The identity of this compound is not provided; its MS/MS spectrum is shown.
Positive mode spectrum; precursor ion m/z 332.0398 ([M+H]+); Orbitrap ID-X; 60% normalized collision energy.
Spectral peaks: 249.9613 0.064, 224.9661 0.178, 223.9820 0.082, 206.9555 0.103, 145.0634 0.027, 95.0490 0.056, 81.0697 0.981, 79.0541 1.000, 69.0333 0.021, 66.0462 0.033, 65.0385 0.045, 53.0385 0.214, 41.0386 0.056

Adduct [M+H]+ -> M = 332.0398 - 1.0073 = 331.0325 Da
Allowing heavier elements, C15H14BrN3O fits at +1.5 ppm (RDBE 10).
Product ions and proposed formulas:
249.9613 C9H5BrN3O+, loss of C6H10
223.9820 C8H7BrN3+, loss of C7H8O
206.9555 C8H4BrN2+, loss of C7H11NO
95.0490 C6H7O+, loss of C9H8BrN3
81.0697 C6H9+, loss of C9H6BrN3O
79.0541 C6H7+, loss of C9H8BrN3O
65.0385 C5H5+, loss of C10H10BrN3O
53.0385 C4H5+, loss of C11H10BrN3O
41.0386 C3H5+, loss of C12H10BrN3O
For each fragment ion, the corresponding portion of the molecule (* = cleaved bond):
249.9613 *C(=O)Nc1ccc2cc(Br)cnc2n1
223.9820 *Nc1ccc2cc(Br)cnc2n1
206.9555 *c1ccc2cc(Br)cnc2n1
95.0490 *C(=O)C1(*)CC(=C)C1
Verdict: N-(6-bromo-1,8-naphthyridin-2-yl)-1-methyl-3-methylidenecyclobutane-1-carboxamide, formula C15H14BrN3O, SMILES C=C1CC(C)(C(=O)Nc2ccc3cc(Br)cnc3n2)C1.
